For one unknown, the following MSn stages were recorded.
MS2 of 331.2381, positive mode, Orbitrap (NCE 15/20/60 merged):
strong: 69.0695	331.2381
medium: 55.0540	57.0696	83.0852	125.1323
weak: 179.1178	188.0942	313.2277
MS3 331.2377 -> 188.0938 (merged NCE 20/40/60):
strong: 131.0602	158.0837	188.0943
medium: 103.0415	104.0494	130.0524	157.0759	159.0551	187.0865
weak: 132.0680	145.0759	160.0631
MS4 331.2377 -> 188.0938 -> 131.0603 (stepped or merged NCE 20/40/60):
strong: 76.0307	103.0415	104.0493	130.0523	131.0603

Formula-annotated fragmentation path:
C20H31N2O2+ -(C9H19O)-> C11H12N2O+ -(C3H5O)-> C8H7N2+
Which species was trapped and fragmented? [M+H]+. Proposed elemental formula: C20H30N2O2. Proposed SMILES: CCCC1CCC(C(=O)Nc2ccccc2N2CCOCC2)CC1.
